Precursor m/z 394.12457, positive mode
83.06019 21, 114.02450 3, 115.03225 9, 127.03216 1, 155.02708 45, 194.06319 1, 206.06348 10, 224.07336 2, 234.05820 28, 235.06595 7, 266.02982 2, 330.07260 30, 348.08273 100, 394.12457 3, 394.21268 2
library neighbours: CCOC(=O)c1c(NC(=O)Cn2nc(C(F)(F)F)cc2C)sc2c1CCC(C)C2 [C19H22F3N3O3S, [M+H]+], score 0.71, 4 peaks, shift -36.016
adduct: [M+H]+
formula: C18H23N3O3S2
smiles: CCOC(=O)c1c(NC(=O)CSc2nccn2C)sc2c1CCCCC2
instrument: Orbitrap ID-X
collision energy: NCE 30%
